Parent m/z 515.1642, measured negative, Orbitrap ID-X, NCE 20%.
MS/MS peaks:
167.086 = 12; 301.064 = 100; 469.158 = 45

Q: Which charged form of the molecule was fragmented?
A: [M+HCOO]-
Q: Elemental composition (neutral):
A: C28H26N2O3S
Q: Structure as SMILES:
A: O=C(Nc1ccc(S(=O)(=O)NCCc2ccccc2)cc1)C(c1ccccc1)c1ccccc1
